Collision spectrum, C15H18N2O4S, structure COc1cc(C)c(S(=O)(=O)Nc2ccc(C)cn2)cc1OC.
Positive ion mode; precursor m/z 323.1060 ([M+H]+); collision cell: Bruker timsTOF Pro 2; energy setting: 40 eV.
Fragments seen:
mz,intensity
241.097,19
211.087,13
167.071,23
152.083,81
151.076,100
137.060,56
136.053,58
121.029,16
109.065,23
108.069,57
107.061,27
80.053,12
